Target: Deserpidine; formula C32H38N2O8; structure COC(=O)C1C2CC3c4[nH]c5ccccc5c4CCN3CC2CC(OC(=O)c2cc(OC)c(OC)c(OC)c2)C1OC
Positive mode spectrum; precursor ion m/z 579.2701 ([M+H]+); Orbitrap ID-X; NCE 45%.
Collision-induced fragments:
- abundant, 30-100%: 144.0807 [C10H10N+] 195.0654 [C10H11O4+]
- less abundant, 5-30%: 185.1077 [C12H13N2+] 192.1021 [C11H14NO2+] 236.1292 [C13H18NO3+] 335.1768 [C21H23N2O2+] 367.2029 [C22H27N2O3+]
- low abundance, 0-5%: 158.0965 [C11H12N+] 170.0966 [C12H12N+] 224.1288 [C12H18NO3+]
